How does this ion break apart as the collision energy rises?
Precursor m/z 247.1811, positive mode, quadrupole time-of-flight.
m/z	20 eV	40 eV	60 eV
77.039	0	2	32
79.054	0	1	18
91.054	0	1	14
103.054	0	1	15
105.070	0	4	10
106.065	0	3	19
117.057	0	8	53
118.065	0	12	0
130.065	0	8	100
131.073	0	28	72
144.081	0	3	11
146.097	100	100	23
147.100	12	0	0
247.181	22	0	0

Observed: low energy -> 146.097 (C10H12N+) base peak; high energy -> 130.065 (C9H8N+) base peak.
What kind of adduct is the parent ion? [M+H]+. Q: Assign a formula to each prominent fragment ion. 146.097 C10H12N+; 144.081 C10H10N+; 131.073 C9H9N+; 130.065 C9H8N+; 118.065 C8H8N+; 117.057 C8H7N+; 106.065 C7H8N+; 105.070 C8H9+. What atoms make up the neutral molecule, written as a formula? C15H22N2O. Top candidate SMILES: CCC(C)NC(=O)C1CC(C)Nc2ccccc21.
